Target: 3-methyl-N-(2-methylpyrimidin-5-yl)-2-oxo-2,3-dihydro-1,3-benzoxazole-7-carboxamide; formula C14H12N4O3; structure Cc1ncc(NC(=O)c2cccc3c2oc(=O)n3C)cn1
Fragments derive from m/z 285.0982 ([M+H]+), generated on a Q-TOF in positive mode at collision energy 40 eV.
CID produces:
strong (>30%): 120.0448 [C7H6NO+] 176.0345 [C9H6NO3+]
medium (5-30%): 110.0716 [C5H8N3+] 111.0557 136.0510 [C6H6N3O+] 148.0396 [C8H6NO2+] 216.0771 285.0989 [C14H13N4O3+]
weak (<5%): 83.0609 92.0501 [C6H6N+] 160.0634 175.0506 [C9H7N2O2+] 188.0582 188.0822 189.0659 244.0717
